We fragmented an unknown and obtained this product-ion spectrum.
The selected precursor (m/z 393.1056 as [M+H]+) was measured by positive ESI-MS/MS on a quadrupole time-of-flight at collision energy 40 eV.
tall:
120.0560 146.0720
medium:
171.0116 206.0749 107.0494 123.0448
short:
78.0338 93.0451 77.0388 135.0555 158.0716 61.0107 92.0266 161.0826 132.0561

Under [M+H]+, neutral M equals 393.1056 - 1.0073 = 392.0983 Da.
186 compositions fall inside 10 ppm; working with C17H20N4O3S2 (+1.6 ppm; RDBE 10).
Going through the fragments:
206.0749 C10H12N3S+, loss of C7H9NO3S
171.0116 C7H7O3S+, loss of C10H14N4S
158.0716 C9H8N3+, loss of C8H13NO3S2
146.0720 C8H8N3+, loss of C9H13NO3S2
120.0560 C6H6N3+, loss of C11H15NO3S2
107.0494 C7H7O+, loss of C10H14N4O2S2
77.0388 C6H5+, loss of C11H16N4O3S2; phenyl
Assign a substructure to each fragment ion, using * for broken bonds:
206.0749 *C(CCSC)c1nnc2ccccn12
171.0116 *S(=O)(=O)c1ccc(OC)cc1
158.0716 *CCC(*)c1nnc2ccccn12
146.0720 *CC(*)c1nnc2ccccn12
Structure: COc1ccc(S(=O)(=O)NC(CCSC)c2nnc3ccccn23)cc1 (C17H20N4O3S2).
